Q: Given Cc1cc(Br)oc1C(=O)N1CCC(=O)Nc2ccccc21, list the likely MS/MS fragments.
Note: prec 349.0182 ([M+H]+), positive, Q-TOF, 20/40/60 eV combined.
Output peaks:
big peaks (>30%): 186.939 | mid-size peaks (5-30%): 130.949, 145.076, 276.998 | small peaks (<5%): 307.008, 349.019, 147.056, 189.066
CCS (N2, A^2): 228.4
